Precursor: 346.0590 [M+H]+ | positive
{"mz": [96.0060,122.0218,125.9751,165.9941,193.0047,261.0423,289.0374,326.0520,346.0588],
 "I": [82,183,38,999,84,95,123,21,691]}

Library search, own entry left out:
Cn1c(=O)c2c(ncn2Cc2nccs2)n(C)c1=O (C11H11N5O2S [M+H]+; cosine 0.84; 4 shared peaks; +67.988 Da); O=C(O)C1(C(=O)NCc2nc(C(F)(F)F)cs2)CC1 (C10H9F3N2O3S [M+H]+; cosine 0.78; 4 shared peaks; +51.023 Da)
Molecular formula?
C12H10F3N5O2S
SMILES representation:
Cn1c(=O)c2c(ncn2Cc2nc(C(F)(F)F)cs2)n(C)c1=O
Which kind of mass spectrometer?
Bruker timsTOF Pro 2
CE:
stepped 20/40/60 eV
Collision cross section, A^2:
172.8
